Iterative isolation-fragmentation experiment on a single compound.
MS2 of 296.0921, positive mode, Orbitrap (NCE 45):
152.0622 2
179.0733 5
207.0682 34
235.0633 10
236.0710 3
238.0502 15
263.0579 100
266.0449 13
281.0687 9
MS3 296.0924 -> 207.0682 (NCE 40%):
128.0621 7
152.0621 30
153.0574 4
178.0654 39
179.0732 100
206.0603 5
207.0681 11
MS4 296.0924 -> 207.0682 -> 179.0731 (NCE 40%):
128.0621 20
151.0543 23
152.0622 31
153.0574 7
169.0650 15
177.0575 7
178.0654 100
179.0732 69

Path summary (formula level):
C17H14NO4+ -(C3H5O3)-> C14H9NO+ -(CO)-> C13H9N+
Adduct: [M+H]+
Formula: C17H13NO4
Class: Alkaloids and derivatives > Aristolactams
Np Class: Alkaloids > Tyrosine alkaloids
Smiles: COc1c(OC)c(O)c2c3c(cc4ccccc42)NC(=O)c13
Name: Piperolactam D
Reported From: Piper kadsura, Piper caninum and others
